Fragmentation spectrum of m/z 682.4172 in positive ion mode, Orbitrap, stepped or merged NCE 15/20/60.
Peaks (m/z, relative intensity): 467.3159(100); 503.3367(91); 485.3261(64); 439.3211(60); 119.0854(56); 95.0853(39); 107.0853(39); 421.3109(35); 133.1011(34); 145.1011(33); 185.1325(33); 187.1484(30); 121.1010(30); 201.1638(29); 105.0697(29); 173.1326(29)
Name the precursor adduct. [M+NH4]+. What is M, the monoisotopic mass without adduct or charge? 664.3823. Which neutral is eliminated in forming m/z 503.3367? C6H13NO5. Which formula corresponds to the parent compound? C36H56O11. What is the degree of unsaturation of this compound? 9. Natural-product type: Terpenoids; Triterpenoids. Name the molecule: Ilexhainanoside D. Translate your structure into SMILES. CC1(C)CCC2(C(=O)OC3OC(CO)C(O)C(O)C3O)CCC3(C)C(=CCC4C5(C)CCC(O)C(C)(C(=O)O)C5CCC43C)C2C1O.
